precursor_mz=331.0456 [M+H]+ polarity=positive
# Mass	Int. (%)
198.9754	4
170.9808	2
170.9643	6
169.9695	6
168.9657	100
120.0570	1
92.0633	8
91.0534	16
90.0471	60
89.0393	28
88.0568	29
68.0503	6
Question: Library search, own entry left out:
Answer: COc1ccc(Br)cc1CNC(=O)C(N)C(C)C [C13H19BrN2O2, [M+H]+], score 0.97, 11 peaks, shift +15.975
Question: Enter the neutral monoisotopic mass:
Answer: 330.0379
Question: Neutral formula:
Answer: C13H16BrFN2O2
Question: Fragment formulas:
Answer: 198.9754 C8H8BrO+; 90.0471 C4H7FO+; 89.0393 C4H6FO+; 88.0568 C4H7FN+; 68.0503 C4H6N+
Question: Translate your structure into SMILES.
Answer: COc1ccc(Br)cc1CNC(=O)C1CC(F)CN1
Question: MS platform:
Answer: Bruker timsTOF Pro 2
Question: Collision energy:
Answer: 60 eV
Question: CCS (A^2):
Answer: 173.3
